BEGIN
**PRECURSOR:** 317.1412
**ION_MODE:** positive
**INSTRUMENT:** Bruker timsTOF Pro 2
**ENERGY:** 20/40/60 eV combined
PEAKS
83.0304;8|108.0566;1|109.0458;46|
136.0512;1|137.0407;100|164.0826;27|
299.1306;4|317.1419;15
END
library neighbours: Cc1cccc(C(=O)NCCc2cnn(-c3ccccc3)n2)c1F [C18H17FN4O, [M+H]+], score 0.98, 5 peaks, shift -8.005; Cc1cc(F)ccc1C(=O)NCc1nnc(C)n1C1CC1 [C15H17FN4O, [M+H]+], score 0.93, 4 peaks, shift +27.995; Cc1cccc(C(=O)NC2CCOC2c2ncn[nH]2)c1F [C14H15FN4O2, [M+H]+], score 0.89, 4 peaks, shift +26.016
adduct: [M+H]+
formula: C16H17FN4O2
fragments: 299.1306 C16H16FN4O+, 137.0407 C8H6FO+, 109.0458 C7H6F+
diagnostic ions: 109.0458 = fluorobenzyl
smiles: Cc1cc(C(=O)NC2CCN(c3cnn(C)c3)C2=O)ccc1F
